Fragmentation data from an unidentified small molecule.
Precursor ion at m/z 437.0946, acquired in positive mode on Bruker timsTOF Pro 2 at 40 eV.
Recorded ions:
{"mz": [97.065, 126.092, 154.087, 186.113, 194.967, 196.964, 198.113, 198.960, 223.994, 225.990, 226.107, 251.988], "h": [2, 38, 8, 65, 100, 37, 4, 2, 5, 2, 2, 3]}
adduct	[M+H]+
neutral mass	436.0860
precursor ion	C20H22ClN2O5S+
fragments	194.967 C9H4ClOS+, 186.113 C9H16NO3+, 126.092 C7H12NO+
formula	C20H21ClN2O5S
rdbe	11
groups	ester, amide, methoxy, benzene ring, pyrrolidine, thiophene, aryl chloride
smiles	O=C(CNC(=O)c1sc2ccccc2c1Cl)N1CC2COCCC2(C(=O)OC)C1
